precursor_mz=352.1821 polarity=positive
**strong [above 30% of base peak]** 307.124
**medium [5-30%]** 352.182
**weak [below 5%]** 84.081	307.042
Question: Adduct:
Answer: [M+H]+
Question: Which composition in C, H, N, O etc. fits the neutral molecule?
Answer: C21H22FN3O
Question: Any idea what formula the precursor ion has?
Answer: C21H23FN3O+
Question: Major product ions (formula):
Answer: 307.124 C19H16FN2O+
Question: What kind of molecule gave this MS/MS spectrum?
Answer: Indoles and derivatives / Carbazoles
Question: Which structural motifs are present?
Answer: amide, tertiary amine, benzene ring, indole, aryl fluoride
Question: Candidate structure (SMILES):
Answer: CN(C)C1CCc2[nH]c3ccc(NC(=O)c4ccc(F)cc4)cc3c2C1
Question: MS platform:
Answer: Orbitrap ID-X
Question: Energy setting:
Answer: NCE 20
